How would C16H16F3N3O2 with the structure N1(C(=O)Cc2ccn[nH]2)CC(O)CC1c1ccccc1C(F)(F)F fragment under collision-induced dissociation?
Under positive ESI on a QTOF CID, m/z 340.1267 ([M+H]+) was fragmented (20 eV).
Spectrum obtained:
1) 81.045 37
2) 109.040 77
3) 168.078 189 C7H10N3O2+
4) 194.078 51
5) 214.085 372 C11H11F3N+
6) 232.095 243 C11H13F3NO+
7) 265.077 63
8) 304.106 30 C16H13F3N3+
9) 305.091 79 C16H12F3N2O+
10) 320.121 85 C16H16F2N3O2+
11) 322.117 261 C16H15F3N3O+
12) 340.127 999 C16H17F3N3O2+
